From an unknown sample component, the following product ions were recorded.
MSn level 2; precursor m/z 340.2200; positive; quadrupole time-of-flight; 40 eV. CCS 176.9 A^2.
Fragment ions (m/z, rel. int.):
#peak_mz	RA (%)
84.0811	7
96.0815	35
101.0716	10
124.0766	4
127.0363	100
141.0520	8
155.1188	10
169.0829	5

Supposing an [M+H]+ ion, M works out to 340.2200 - 1.0073 = 339.2127 Da.
A 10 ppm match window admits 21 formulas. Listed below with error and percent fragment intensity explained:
C13H25N9O2 -1.2 ppm, 44%
C18H27F2N3O +1.5 ppm, 97%
C17H29N3O4 -9.1 ppm, 37%
Since C18H27F2N3O explains more fragment intensity than any rival, it was chosen (+1.5 ppm, RDBE 6).
Going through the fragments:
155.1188 C8H15N2O+, loss of C10H13F2N
127.0363 C7H5F2+, loss of C11H23N3O
101.0716 C4H9N2O+, loss of C14H19F2N
96.0815 C6H10N+, loss of C12H18F2N2O
84.0811 C5H10N+, loss of C13H18F2N2O; tetrahydropyridinium (piperidine type)
Fragments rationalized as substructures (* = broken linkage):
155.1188 *C1CCN(CC(=O)NC)CC1
127.0363 *C(*)c1ccc(F)c(F)c1
96.0815 *CN1CCC(*)CC1
84.0811 *C1CCN(*)CC1
The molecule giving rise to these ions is C1CC(NC(c2ccc(F)c(F)c2)C(C)C)CCN1CC(=O)NC (C18H27F2N3O).
